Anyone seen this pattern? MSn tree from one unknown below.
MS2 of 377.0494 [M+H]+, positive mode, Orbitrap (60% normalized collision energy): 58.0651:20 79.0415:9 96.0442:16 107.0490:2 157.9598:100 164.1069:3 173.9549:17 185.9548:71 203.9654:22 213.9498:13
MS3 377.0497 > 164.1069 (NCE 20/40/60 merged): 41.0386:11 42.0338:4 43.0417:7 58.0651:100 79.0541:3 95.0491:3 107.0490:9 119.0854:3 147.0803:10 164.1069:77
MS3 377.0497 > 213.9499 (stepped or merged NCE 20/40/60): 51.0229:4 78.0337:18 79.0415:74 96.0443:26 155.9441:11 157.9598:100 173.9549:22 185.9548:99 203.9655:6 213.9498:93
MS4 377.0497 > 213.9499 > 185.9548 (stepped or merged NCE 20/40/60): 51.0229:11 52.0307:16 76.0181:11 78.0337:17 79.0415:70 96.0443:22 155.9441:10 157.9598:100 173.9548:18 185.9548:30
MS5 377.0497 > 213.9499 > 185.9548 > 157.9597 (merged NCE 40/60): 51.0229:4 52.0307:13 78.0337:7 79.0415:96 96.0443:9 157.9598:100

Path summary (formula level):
C17H18BrN2O3+ -(C7H4BrNO2)-> C10H14NO+
C17H18BrN2O3+ -(C10H13NO)-> C7H5BrNO2+ -(CO)-> C6H5BrNO+ -(CO)-> C5H5BrN+
- So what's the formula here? C17H17BrN2O3
- Suggested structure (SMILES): CC1CN(C(=O)Cn2cc(Br)ccc2=O)Cc2ccccc2O1
